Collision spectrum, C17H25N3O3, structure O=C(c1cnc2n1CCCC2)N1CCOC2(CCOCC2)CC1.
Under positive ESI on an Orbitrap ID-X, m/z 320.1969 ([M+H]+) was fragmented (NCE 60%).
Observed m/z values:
peaks <- data.frame(mz_values = c(56.0495, 81.0699, 100.0393, 122.0840, 123.0917, 136.0997, 149.0711, 151.0868, 167.0818, 210.1240, 290.1869, 320.1973),
  intensity_values = c(515, 178, 368, 216, 680, 159, 856, 103, 712, 156, 672, 1000),
  label = c("C3H6N+", "C6H9+", "C4H6NO2+", "C7H10N2+", "C7H11N2+", NA, "C8H9N2O+", "C8H11N2O+", NA, "C10H16N3O2+", "C16H24N3O2+", "C17H26N3O3+"))
